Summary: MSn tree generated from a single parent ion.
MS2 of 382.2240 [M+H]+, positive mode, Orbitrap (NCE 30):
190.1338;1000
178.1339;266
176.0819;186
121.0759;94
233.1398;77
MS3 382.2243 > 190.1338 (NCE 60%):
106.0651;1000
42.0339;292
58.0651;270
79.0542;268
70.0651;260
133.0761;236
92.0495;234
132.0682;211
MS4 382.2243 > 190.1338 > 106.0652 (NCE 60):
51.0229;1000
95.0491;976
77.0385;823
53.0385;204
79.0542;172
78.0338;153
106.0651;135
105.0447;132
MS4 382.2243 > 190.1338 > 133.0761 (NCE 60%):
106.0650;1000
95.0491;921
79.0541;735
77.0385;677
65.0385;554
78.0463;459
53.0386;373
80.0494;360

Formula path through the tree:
C21H28N5O2+ -(C10H12N2O2)-> C11H16N3+ -(C4H8N2)-> C7H8N+
C21H28N5O2+ -(C10H12N2O2)-> C11H16N3+ -(C3H7N)-> C8H9N2+
{"formula": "C21H27N5O2", "smiles": "CN1CCN(c2ccc(CNC(=O)NC3c4ccccc4CC3O)cn2)CC1"}
